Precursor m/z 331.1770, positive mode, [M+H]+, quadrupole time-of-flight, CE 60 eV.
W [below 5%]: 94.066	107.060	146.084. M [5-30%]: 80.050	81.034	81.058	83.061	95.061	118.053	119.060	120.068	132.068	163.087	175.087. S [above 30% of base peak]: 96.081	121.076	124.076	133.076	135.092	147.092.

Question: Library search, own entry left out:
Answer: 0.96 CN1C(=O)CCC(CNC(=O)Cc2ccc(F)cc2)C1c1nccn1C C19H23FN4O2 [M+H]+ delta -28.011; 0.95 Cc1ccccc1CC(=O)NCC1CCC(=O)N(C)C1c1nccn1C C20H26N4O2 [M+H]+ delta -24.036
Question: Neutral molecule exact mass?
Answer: 330.1692
Question: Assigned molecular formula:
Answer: C17H22N4O3
Question: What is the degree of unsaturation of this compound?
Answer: 9
Question: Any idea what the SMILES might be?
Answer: CN1C(=O)CCC(CNC(=O)Cc2ccco2)C1c1nccn1C
